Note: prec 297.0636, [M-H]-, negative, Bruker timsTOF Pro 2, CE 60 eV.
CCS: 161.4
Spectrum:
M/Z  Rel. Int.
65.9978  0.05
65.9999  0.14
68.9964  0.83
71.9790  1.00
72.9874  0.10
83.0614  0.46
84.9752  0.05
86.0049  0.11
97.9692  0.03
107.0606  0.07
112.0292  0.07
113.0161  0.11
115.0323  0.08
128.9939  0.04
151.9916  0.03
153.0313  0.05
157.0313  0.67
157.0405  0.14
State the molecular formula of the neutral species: C9H13F3N4O2S. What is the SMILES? CCCn1c(SCC(=O)NCC(F)(F)F)n[nH]c1=O. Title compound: 2-[(5-oxo-4-propyl-4,5-dihydro-1H-1,2,4-triazol-3-yl)sulfanyl]-N-(2,2,2-trifluoroethyl)acetamide.
